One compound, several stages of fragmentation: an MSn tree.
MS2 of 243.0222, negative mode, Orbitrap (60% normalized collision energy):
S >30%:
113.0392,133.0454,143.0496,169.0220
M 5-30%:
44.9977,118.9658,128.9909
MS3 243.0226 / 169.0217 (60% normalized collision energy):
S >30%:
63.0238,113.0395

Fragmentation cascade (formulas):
C11H9ClFO3-, minus C2H2O3 gives C9H7ClF-
1. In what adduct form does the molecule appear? [M-H]-
2. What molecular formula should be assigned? C11H10ClFO3
3. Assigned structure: O=C(O)C1CCOC1c1ccc(Cl)c(F)c1
